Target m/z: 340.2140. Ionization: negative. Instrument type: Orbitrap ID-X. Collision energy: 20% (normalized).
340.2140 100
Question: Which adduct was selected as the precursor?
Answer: [M-H]-
Question: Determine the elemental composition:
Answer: C19H27N5O
